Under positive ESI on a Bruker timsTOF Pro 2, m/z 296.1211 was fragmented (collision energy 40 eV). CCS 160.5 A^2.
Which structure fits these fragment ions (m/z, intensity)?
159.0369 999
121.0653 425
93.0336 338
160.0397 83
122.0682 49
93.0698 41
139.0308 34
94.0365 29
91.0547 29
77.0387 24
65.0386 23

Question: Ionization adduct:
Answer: [M+H-CH3OH]+
Question: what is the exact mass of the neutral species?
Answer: 327.1394
Question: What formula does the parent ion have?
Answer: C14H16F2N3O2+
Question: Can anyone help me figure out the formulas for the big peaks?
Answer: 159.0369 C6H5F2N2O+, 139.0308 C6H4FN2O+, 121.0653 C8H9O+, 93.0698 C7H9+, 93.0336 C6H5O+
Question: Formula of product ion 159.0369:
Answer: C6H5F2N2O+
Question: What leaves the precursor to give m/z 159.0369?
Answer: C8H11NO
Question: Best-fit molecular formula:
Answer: C15H19F2N3O3
Question: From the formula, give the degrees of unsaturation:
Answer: 7
Question: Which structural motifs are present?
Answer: ester; amide; methoxy; pyrazole
Question: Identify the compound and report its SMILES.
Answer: COC(=O)C1C2CCC(C2)C1NC(=O)c1cnn(C)c1C(F)F
Question: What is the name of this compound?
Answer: methyl 3-[5-(difluoromethyl)-1-methyl-1H-pyrazole-4-amido]bicyclo[2.2.1]heptane-2-carboxylate
